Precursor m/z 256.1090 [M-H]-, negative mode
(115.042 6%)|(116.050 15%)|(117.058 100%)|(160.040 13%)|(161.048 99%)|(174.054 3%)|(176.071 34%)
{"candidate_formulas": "C14H15N3O2 (-0.6 ppm), C6H17ClFN7O (-1.7 ppm), C12H20NO3P (-7.0 ppm), C10H11N9 (+9.9 ppm); 18 CHNOPSFCl formulas within 10 ppm", "formula": "C14H15N3O2", "fragments": "176.071 C10H10NO2-; 161.048 C9H7NO2-; 160.040 C9H6NO2-; 117.058 C8H7N-; 116.050 C8H6N-; 115.042 C8H5N-", "rdbe": "9", "smiles": "COC(=O)c1ccc2c(c1)CCN2Cc1cc[nH]n1", "instrument": "Bruker timsTOF Pro 2", "collision_energy": "40 eV", "ccs": "165.7"}
